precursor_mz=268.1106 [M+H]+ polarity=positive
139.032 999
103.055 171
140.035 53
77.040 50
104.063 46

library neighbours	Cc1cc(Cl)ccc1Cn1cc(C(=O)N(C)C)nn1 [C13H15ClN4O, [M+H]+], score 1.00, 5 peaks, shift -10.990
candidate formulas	C9H15F2N3O4 (+1.0 ppm), C14H18ClNO2 (+2.7 ppm), C8H13N9S (+7.0 ppm), C9H18FN3O3S (-7.4 ppm), C7H15ClFN7O (+8.5 ppm); 22 CHNOPSFCl formulas within 10 ppm
formula	C14H18ClNO2
precursor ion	C14H19ClNO2+
fragments	139.032 C8H8Cl+, 103.055 C8H7+, 77.040 C6H5+
diagnostic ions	77.040 = phenyl
rdbe	6
smiles	c1(C)c(Cl)cccc1CN1CCCC(C(=O)O)C1
name	(3R)-1-[(3-chloro-2-methylphenyl)methyl]piperidine-3-carboxylic acid
instrument	Bruker timsTOF Pro 2
collision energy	40 eV
